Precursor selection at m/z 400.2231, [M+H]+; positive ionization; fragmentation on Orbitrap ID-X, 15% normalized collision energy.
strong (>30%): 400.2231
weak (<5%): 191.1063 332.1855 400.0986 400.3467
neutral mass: 399.2158
formula: C22H29N3O4
smiles: COc1ccc(C2(C(=O)NC3CC(Cn4ccnc4)CC3O)CCOCC2)cc1
